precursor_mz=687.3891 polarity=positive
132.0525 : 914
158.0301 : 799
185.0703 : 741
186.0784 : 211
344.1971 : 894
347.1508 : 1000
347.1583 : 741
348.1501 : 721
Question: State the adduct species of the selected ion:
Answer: [2M+H]+
Question: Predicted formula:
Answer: C19H25N3O3
Question: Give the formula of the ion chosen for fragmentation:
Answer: C38H51N6O6+
Question: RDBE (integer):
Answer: 9
Question: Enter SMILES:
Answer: COCC1CN(C(=O)c2cn(C)nc2-c2ccccc2)CC(C)(C)O1
Question: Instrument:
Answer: Bruker timsTOF Pro 2
Question: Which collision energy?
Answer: 60 eV
Question: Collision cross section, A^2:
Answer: 256.2
